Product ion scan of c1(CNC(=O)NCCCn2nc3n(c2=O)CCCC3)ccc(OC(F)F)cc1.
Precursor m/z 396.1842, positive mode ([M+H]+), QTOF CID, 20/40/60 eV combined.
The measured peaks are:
223.119 100 C10H15N4O2+
152.083 70
180.114 57
157.047 34 C8H7F2O+
107.050 20
197.140 17 C9H17N4O+
396.184 7 C18H24F2N5O3+
82.065 6
CCS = 194.3
